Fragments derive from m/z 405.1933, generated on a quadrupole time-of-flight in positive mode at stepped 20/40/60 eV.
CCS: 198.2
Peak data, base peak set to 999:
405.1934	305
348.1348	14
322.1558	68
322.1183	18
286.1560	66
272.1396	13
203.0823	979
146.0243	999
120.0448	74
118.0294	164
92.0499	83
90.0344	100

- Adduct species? [M+H]+
- Candidate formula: C23H24N4O3
- SMILES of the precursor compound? O=C(Nc1cccc(C(=O)N2CCCCC2c2nc3ccccc3o2)c1)NC1CC1
